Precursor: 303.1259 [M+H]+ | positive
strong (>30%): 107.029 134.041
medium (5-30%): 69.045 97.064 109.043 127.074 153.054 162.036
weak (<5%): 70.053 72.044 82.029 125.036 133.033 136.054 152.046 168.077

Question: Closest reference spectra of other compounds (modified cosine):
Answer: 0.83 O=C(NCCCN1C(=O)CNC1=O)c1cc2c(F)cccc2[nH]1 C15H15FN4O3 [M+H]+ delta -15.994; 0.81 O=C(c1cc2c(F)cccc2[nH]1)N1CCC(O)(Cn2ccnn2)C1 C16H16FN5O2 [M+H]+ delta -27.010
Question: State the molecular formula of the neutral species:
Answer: C15H15FN4O2
Question: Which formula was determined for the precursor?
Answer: C15H16FN4O2+
Question: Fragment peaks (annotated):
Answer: 162.036 C9H5FNO+, 153.054 C6H7N3O2+, 136.054 C8H7FN+, 134.041 C8H5FN+, 109.043 C7H6F+
Question: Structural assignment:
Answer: COc1c(NC(=O)c2cc3c(F)cccc3[nH]2)c(C)nn1C
Question: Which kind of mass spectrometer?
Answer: Bruker timsTOF Pro 2
Question: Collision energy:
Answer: 60 eV
Question: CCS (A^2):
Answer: 175.0
